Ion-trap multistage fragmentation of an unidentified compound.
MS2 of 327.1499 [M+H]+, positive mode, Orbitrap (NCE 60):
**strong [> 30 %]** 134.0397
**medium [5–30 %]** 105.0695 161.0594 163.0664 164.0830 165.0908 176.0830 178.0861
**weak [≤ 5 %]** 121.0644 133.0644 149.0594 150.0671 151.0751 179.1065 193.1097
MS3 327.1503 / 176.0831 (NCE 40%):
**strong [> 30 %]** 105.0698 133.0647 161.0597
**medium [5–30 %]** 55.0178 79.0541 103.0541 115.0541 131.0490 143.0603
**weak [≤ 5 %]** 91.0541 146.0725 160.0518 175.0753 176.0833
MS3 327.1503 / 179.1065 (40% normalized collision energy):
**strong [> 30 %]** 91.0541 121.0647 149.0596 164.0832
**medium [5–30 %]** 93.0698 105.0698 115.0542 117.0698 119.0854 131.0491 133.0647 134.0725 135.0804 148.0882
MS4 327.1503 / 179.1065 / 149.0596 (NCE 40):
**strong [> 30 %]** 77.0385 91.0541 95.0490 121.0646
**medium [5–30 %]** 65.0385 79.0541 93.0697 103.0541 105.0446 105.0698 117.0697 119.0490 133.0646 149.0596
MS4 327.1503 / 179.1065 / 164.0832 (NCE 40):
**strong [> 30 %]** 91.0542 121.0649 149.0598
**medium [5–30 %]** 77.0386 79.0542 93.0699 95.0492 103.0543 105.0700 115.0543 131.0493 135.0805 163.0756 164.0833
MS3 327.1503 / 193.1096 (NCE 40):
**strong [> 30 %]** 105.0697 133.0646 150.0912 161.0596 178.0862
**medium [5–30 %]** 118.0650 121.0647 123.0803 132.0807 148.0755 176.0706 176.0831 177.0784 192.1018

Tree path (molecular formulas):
C19H20FN2O2+, minus C8H8FN2 gives C11H12O2+
C19H20FN2O2+, minus C8H5FN2 gives C11H15O2+, minus C2H6 gives C9H9O2+
C19H20FN2O2+, minus C8H5FN2 gives C11H15O2+, minus CH3 gives C10H12O2+
C19H20FN2O2+, minus C8H5FN gives C11H15NO2+
FORMULA: C19H19FN2O2
SMILES: COc1cc2c(cc1OC)CN(Cc1ccc(C#N)cc1F)CC2
